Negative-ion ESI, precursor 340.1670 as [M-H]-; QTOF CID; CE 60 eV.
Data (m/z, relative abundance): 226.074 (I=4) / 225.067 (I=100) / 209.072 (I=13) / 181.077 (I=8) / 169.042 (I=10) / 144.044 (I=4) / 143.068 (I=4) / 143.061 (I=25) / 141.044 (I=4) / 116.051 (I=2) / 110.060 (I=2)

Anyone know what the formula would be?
C19H23N3O3
Output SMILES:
CCNC(=O)c1cc(NC(=O)C2(COC)CCC2)nc2ccccc12
Name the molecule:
N-ethyl-2-[1-(methoxymethyl)cyclobutaneamido]quinoline-4-carboxamide
